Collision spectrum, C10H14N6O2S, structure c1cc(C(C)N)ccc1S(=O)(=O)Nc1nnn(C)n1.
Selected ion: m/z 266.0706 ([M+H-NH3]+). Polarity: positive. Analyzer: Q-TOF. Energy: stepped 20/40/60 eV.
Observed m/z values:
strong (>30%): 103.055 [C8H7+] 151.022 [C8H7OS+] 266.071 [C10H12N5O2S+]
medium (5-30%): 77.039 [C6H5+] 79.055 [C6H7+] 99.055
weak (<5%): 102.047 [C8H6+] 123.027 [C7H7S+] 131.060 167.016 [C8H7O2S+]
Collision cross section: 156.7
